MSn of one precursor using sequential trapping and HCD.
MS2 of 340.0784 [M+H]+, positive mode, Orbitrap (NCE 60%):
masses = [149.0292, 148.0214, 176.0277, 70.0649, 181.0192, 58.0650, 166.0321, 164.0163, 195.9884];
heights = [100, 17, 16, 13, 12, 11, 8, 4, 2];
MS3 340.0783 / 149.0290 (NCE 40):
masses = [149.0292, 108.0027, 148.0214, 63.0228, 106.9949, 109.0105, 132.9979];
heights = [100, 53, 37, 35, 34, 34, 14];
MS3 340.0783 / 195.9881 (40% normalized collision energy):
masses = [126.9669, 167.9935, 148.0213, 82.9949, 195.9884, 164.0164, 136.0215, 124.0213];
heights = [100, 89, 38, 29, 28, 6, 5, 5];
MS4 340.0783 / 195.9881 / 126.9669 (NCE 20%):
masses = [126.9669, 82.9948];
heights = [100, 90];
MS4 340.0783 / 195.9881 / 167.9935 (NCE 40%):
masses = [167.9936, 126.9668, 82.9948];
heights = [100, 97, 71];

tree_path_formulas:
C14H18N3O3S2+, minus C6H11N2O3S gives C8H7NS+
C14H18N3O3S2+, minus C6H12N2O2 gives C8H6NOS2+, minus CO gives C7H6NS2+
Elemental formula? C14H17N3O3S2. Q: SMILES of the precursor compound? CCC1C(=O)NCCN1S(=O)(=O)c1ccc2nc(C)sc2c1.
